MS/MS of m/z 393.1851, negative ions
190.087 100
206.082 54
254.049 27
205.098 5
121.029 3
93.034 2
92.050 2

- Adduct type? [M-H]-
- what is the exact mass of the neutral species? 394.1926
- Formula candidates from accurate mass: C20H30N2O4S (-0.6 ppm), C17H31FN2O5S (-3.5 ppm), C16H30N2O9 (-7.0 ppm), C12H26F4N6O4 (-7.1 ppm), C23H26N2O4 (+7.9 ppm); 86 CHNOPSFCl formulas within 10 ppm
- Molecular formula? C20H30N2O4S
- Resolved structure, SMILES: CCCCC(NS(=O)(=O)c1ccc(C(=O)N2CCOCC2)cc1)C1CCC1
- Which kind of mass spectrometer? Bruker timsTOF Pro 2
- Collision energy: 60 eV
- Collision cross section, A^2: 201.0
